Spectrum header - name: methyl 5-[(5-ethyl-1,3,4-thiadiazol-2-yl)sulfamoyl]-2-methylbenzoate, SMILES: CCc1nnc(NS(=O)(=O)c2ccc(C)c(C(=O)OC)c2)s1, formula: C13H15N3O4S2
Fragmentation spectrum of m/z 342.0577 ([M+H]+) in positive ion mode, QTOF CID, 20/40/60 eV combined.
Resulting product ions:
abundant, above 30% of base peak	310.0320 [C12H12N3O3S2+], 149.0600 [C9H9O2+], 342.0582 [C13H16N3O4S2+]
less abundant, 5-30%	134.0365, 89.0390 [C7H5+], 91.0547 [C7H7+], 328.0429 [C12H14N3O4S2+], 105.0339 [C7H5O+]
